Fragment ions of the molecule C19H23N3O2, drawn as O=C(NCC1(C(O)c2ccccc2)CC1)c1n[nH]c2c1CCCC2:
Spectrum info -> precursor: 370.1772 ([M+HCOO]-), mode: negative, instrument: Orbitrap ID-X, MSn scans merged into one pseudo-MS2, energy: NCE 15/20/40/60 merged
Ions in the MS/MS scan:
Peak m/z	Relative intensity	ion
41.998	16	CNO-
44.998	8
93.046	12	C5H5N2-
119.062	7	C7H7N2-
121.077	47	C7H9N2-
130.043	6	C9H6O-
145.066	6	C10H9O-
164.083	9	C8H10N3O-
176.083	6	C9H10N3O-
218.130	3	C12H16N3O-
246.125	18	C13H16N3O2-
324.172	100	C19H22N3O2-
